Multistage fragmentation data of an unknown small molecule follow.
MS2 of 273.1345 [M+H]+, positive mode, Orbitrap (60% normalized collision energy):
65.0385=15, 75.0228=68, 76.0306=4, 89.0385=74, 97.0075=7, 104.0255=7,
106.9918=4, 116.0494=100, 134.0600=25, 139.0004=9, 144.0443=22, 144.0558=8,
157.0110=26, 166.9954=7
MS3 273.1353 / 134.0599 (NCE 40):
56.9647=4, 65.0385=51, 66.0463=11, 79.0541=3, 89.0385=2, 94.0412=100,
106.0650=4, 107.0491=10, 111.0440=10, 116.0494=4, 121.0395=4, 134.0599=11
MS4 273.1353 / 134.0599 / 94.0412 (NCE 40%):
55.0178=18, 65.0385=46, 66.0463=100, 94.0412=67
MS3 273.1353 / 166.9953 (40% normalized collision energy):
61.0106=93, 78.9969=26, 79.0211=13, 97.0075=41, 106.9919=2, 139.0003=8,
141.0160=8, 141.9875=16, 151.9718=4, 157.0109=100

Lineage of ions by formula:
C14H17N4O2+, minus C6H9N3O gives C8H8NO+, minus C2H2N gives C6H6O+
1. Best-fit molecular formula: C14H16N4O2
2. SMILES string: COC1CCN(C(=O)c2cccc(-n3ccnn3)c2)C1
